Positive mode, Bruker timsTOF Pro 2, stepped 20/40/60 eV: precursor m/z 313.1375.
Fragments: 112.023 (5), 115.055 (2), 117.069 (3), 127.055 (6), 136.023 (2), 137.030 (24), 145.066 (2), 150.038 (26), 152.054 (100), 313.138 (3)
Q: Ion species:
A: [M+H]+
Q: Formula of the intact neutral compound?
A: C18H20N2OS
Q: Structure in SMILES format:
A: Cc1cnc(C(NC(=O)C2CC2c2ccccc2)C2CC2)s1
